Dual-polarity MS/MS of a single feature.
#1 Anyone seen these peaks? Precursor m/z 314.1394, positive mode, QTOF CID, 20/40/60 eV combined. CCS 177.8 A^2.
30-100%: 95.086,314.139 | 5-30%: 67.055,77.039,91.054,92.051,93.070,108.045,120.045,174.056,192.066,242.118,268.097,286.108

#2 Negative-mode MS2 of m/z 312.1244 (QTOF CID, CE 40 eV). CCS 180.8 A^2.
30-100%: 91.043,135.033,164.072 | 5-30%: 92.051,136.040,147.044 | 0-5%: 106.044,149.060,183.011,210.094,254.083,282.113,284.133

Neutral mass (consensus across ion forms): 313.1321 from 314.1394 as [M+H]+, 313.1317 from 312.1244 as [M-H]-
FORMULA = C18H19NO4
FRAGMENTS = from the [M-H]- precursor, 164.072 C9H10NO2-, 147.044 C9H7O2-, 136.040 C7H6NO2-, 135.033 C7H5NO2-, 91.043 C6H5N-
SMILES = CCOC(=O)c1ccc(N2C(=O)C3CC=C(C)CC3C2=O)cc1
